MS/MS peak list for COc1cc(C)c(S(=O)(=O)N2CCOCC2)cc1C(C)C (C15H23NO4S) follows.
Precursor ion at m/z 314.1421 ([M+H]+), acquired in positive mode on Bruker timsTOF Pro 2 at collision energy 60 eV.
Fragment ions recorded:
strong (>30%): 91.055 [C7H7+] 105.070 [C8H9+] 115.055 116.062 117.070 [C9H9+] 133.065
medium (5-30%): 77.039 [C6H5+] 79.055 103.055 [C8H7+] 119.086 [C9H11+] 121.065 [C8H9O+] 129.070 [C10H9+] 131.086 [C10H11+] 147.081 [C10H11O+] 148.089 [C10H12O+]
